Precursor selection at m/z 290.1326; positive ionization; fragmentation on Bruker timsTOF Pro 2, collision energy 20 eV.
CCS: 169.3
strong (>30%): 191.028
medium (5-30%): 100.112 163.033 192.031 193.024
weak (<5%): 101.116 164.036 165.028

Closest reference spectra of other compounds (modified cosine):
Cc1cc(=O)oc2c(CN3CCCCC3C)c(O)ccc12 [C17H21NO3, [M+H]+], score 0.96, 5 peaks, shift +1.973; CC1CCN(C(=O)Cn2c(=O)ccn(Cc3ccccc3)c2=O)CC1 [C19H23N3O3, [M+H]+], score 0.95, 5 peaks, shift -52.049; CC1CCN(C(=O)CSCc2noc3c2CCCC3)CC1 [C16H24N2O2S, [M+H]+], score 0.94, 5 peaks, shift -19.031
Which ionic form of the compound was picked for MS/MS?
[M+H]+
Formula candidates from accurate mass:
C15H19N3OS (+1.5 ppm), C20H16FN (-4.7 ppm), C9H21F2N3O3S (-6.4 ppm), C17H17F2NO (-8.6 ppm); 26 CHNOPSFCl formulas within 10 ppm
Assigned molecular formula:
C15H19N3OS
Identify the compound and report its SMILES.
CC(Sc1cc(C#N)ccn1)C(=O)N1CCCCCC1
